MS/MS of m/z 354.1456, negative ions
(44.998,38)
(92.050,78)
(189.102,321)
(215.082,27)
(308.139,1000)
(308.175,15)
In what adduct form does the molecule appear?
[M+HCOO]-
Which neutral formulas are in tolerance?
C15H23ClF3N (+0.9 ppm), C18H19N3O2 (-1.1 ppm), C10H21ClFN7O (-2.0 ppm), C15H20FN3O3 (-4.8 ppm); 14 CHNOPSFCl formulas within 5 ppm
Formula:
C18H19N3O2
Fragmentation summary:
308.139 C18H18N3O2-; 92.050 C6H6N-
Groups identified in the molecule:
lactam; urea; benzene ring
Structure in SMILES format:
Cc1ccc(NC(=O)Nc2ccccc2)cc1N1CCCC1=O
Instrument:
Orbitrap ID-X
CE:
15% (normalized)
